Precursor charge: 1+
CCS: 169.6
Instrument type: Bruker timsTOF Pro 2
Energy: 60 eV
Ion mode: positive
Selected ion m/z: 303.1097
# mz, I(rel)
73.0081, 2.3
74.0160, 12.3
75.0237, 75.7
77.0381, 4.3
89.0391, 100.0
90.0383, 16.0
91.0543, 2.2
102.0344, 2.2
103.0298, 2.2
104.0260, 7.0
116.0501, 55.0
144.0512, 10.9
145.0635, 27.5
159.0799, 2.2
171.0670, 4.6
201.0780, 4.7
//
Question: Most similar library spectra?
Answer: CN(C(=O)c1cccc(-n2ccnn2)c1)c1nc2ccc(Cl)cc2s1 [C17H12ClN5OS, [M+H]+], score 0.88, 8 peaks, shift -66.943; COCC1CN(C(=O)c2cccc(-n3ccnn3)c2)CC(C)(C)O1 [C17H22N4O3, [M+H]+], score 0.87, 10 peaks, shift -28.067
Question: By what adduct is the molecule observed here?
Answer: [M+H]+
Question: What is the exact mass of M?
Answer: 302.1015
Question: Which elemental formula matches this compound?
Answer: C14H14N4O4
Question: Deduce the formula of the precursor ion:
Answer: C14H15N4O4+
Question: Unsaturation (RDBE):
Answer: 10
Question: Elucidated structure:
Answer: O=C(O)C1CN(C(=O)c2cccc(-n3ccnn3)c2)CCO1
Question: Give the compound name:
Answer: 4-[3-(1H-1,2,3-triazol-1-yl)benzoyl]morpholine-2-carboxylic acid
